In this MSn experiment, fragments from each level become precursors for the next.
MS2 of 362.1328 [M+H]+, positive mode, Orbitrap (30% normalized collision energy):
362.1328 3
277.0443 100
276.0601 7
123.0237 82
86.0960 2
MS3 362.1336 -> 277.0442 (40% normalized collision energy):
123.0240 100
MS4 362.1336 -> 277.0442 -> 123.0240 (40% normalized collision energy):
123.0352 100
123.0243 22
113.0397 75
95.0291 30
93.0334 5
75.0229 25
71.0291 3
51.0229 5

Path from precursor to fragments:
C18H21FN3O2S+ -(C5H11N)-> C13H10FN2O2S+ -(C6H6N2OS)-> C7H4FO+
Give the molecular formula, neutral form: C18H20FN3O2S
SMILES: O=C(CCc1csc(NC(=O)c2ccc(F)cc2)n1)NC1CCCC1
